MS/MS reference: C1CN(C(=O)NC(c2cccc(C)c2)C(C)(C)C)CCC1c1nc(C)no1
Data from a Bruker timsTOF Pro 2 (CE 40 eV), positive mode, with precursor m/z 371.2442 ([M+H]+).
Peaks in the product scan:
intense (> 30 %): 105.0708, 119.0864, 168.1140, 194.0933. moderate (5–30 %): 84.0820, 112.0767, 151.0875. faint (≤ 5 %): 82.0665, 94.0661, 109.0771, 110.0607, 123.0928, 161.1337, 166.0989.
CCS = 196.2
